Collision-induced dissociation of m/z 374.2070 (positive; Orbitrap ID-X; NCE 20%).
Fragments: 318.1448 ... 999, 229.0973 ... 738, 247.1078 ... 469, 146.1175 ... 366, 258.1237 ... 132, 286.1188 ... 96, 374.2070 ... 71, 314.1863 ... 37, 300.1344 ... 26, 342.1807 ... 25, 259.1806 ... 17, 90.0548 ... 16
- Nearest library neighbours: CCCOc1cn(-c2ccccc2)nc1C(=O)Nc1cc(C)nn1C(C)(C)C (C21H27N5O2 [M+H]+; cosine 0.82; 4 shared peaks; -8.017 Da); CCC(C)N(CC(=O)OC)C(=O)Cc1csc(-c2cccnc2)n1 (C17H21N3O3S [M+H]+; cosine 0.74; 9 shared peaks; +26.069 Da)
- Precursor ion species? [M+H]+
- Possible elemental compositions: C20H27N3O4 (-1.2 ppm), C15H27F4N3O3 (+2.3 ppm), C20H30ClF2NO (+3.5 ppm), C19H30F2NO2P (+4.0 ppm); 26 CHNOPSFCl formulas within 5 ppm
- Which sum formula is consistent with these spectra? C20H27N3O4
- Which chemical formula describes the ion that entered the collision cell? C20H28N3O4+
- Please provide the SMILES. CCC(C)N(CC(=O)OC)C(=O)c1nn(-c2ccc(C(C)C)cc2)cc1O
